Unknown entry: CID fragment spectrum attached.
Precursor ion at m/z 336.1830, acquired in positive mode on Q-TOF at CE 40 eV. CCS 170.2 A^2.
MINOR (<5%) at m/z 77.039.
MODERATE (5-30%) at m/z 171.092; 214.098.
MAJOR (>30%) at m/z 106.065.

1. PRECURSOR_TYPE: [M+H]+
2. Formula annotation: C19H21N5O
3. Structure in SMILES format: O=C(NCCc1ccncc1)NCCc1ccc(-n2cccn2)cc1
